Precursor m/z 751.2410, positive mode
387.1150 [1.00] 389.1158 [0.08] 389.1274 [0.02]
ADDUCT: [2M+Na]+
FORMULA: C21H20N2O2S
PRECURSOR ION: C42H40N4NaO4S2+
RDBE: 13
INSTRUMENT: Bruker timsTOF Pro 2
COLLISION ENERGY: 40 eV
CCS: 257.9
